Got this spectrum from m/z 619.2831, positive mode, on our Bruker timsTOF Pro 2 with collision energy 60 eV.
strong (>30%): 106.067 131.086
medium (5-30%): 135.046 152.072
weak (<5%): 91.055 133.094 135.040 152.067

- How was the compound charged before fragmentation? [2M+H]+
- Molecular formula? C19H19NO3
- Peak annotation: 152.072 C8H10NO2+, 135.046 C8H7O2+, 131.086 C10H11+, 106.067 C7H8N+, 91.055 C7H7+
- Structure, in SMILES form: O=C(NC(C(=O)O)c1ccccc1)C1CCc2ccccc2C1
- Library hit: 2-phenyl-2-[(1,2,3,4-tetrahydronaphthalen-2-yl)formamido]acetic acid
